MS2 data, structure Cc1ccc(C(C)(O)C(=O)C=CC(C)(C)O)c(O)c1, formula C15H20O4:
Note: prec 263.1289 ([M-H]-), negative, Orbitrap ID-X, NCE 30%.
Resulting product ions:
peak_mz|height
59.0138|100
107.0503|41
135.0453|27
145.0661|9
149.0610|21
151.0402|24
203.1076|9
221.1179|12
